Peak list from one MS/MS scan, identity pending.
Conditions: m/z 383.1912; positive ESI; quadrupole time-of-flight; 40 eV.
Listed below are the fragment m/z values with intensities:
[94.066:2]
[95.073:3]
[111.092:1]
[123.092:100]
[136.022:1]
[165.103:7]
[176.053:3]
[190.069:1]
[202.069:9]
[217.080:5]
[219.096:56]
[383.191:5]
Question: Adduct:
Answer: [M+H]+
Question: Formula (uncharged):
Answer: C21H26N4OS
Question: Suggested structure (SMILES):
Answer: Cc1nn(C)c(C)c1CCC(=O)N1CCC(c2nc3ccccc3s2)CC1
